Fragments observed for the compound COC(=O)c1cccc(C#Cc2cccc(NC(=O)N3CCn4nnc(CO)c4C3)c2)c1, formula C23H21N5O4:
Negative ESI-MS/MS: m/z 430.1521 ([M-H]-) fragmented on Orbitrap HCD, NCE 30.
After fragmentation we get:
41.9980 23
52.0188 20
95.0610 39
123.0670 76
135.0669 22
153.0775 999
250.0867 267
